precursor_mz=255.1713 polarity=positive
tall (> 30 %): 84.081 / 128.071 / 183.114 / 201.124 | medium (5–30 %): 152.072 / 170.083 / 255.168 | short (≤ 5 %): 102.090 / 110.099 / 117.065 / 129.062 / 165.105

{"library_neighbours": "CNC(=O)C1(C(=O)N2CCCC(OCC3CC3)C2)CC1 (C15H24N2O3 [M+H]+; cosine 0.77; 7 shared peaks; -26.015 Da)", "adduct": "[M+H]+", "formula": "C13H22N2O3", "fragments": "201.124 C9H17N2O3+; 183.114 C9H15N2O2+; 84.081 C5H10N+", "rdbe": "4", "groups": "amide, piperidine", "smiles": "O=C(CC(=O)N1CCCC(OCC2CC2)C1)NC", "instrument": "Bruker timsTOF Pro 2", "collision_energy": "20 eV", "ccs": "158.6"}
